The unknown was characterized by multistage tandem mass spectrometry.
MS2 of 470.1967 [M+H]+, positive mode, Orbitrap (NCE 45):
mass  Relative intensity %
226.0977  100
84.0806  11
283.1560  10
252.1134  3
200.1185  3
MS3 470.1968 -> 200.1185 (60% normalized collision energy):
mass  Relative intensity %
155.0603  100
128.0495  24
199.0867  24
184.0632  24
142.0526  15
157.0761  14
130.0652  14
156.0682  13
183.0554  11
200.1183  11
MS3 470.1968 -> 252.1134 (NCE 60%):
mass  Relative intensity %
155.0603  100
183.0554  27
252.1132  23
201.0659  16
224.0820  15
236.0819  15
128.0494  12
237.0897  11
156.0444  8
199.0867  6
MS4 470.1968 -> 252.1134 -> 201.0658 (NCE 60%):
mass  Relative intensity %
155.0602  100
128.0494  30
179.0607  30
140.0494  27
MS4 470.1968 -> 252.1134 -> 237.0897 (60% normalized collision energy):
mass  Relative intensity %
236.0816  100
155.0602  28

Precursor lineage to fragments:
C24H29ClN5O3+ -(C12H15ClN2O3)-> C12H14N3+
C24H29ClN5O3+ -(C9H15ClN2O2)-> C15H14N3O+ -(CH3)-> C14H11N3O+
1. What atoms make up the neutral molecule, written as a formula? C24H28ClN5O3
2. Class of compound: Organoheterocyclic compounds > Diazinanes > Piperazines
3. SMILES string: COc1cc(OC)c(NC(=O)Nc2ccc3nc(N4CCN(C)CC4)cc(C)c3c2)cc1Cl
